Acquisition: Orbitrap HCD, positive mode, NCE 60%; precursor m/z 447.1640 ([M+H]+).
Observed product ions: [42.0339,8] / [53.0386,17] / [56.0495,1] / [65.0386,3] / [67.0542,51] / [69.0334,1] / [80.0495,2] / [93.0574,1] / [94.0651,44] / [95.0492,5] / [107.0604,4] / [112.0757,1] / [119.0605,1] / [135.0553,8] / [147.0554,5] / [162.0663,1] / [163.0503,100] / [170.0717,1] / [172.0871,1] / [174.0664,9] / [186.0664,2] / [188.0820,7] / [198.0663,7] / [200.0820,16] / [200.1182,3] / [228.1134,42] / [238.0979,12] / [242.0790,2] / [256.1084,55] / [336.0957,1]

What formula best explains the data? C22H21F3N4O3
What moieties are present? amide, methoxy, benzene ring, piperidine, furan, trifluoromethyl
What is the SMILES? c1ccc(-c2ccc(N3CCCC(C(=O)Nc4cc(C(F)(F)F)ccc4OC)C3)nn2)o1
